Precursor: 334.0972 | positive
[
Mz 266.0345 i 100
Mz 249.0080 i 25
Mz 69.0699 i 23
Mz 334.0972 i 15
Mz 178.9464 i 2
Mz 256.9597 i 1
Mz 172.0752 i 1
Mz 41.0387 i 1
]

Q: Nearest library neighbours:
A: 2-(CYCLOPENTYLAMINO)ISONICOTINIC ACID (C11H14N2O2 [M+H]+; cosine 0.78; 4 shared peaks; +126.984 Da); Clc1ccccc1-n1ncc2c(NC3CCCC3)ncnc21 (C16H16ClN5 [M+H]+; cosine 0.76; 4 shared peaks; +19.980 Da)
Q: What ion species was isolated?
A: [M+H]+
Q: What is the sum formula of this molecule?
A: C14H15N5O3S
Q: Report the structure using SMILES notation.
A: CC1(NC(=O)c2ccc3c(c2)S(=O)(=O)Nc2ncnn2-3)CCC1
Q: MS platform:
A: Orbitrap ID-X
Q: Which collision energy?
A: NCE 20%
